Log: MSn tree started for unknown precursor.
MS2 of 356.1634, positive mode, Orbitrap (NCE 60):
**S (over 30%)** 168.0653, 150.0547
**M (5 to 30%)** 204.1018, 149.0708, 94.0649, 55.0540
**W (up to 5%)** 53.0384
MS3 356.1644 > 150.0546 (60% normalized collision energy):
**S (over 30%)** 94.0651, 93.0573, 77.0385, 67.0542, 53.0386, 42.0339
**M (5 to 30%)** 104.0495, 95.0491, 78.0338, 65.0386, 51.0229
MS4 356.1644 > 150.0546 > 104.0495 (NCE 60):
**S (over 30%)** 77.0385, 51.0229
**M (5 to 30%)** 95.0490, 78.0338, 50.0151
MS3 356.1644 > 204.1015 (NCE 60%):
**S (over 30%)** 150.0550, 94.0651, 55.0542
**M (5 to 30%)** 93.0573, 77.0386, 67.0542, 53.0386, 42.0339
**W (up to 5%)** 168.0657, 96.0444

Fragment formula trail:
C16H26N3O4S+ -(C8H18N2O2S)-> C8H8NO2+ -(CH2O2)-> C7H6N+
C16H26N3O4S+ -(C4H12N2O2S)-> C12H14NO2+
{"adduct": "[M+H]+", "formula": "C16H25N3O4S", "class": "Pyridinecarboxylic acids and derivatives", "smiles": "Cc1cc(C)n(CC2CC2)c(=O)c1C(=O)NCCS(=O)(=O)N(C)C"}
